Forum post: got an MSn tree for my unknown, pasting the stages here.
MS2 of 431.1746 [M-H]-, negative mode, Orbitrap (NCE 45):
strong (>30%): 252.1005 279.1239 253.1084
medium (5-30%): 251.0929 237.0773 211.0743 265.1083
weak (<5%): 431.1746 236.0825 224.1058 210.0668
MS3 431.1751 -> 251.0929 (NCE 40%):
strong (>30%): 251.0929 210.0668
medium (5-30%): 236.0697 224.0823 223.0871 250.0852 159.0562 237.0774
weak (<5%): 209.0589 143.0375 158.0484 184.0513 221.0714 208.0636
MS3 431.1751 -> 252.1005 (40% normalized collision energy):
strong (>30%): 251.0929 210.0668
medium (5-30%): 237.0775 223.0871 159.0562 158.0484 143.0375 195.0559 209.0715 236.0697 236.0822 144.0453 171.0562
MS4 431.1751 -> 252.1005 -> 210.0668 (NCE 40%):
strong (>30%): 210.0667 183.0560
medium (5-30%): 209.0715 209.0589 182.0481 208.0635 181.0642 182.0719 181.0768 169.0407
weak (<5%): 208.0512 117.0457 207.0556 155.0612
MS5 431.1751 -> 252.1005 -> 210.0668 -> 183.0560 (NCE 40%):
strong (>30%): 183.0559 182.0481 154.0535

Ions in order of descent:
C21H27N4O4S- -(C7H16O3S)-> C14H11N4O-
1. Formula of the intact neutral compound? C21H28N4O4S
2. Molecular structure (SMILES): COCCOc1cc2nccc(Nc3n[nH]c(C)c3C)c2cc1S(=O)(=O)C(C)(C)C
3. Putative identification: RIP2 kinase inhibitor 2
